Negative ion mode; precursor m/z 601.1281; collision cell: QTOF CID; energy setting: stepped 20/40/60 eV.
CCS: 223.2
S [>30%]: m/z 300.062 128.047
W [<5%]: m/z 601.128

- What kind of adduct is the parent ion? [2M-H]-
- How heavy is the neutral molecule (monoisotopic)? 301.0674
- Empirical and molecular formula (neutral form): C12H10F3N3O3
- Sum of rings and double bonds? 8
- Structure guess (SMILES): CC(NC(=O)Cc1cc(F)c(F)cc1F)c1noc(O)n1
